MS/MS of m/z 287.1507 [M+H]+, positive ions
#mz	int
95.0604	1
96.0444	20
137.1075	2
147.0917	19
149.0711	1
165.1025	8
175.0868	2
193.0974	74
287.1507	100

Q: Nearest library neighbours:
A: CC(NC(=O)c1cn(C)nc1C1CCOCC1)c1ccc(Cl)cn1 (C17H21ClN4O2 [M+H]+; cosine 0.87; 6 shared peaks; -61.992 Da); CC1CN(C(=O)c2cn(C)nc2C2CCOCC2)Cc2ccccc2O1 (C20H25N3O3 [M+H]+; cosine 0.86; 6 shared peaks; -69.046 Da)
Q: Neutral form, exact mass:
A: 286.1430
Q: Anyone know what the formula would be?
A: C15H18N4O2
Q: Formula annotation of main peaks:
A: 193.0974 C10H13N2O2+; 165.1025 C9H13N2O+; 147.0917 C9H11N2+
Q: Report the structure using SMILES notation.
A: Cn1cc(C(=O)Nc2ccncc2)c(C2CCOCC2)n1
Q: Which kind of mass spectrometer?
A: Orbitrap ID-X
Q: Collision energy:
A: NCE 20%
